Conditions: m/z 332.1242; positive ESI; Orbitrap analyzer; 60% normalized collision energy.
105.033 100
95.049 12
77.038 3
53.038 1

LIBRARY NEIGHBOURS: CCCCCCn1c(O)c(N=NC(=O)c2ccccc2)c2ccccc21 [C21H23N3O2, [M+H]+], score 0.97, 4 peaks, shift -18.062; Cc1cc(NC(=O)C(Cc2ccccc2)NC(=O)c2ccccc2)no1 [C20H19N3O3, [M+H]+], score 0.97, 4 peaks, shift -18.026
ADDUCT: [M+H]+
FORMULA: C16H17N3O5
FRAGMENTS: 105.033 C7H5O+
SMILES: c1ccccc1C(=O)Nc1ccn(C2CC(O)C(CO)O2)c(=O)n1
NAME: N4-Benzoyl-2'-deoxycytidine
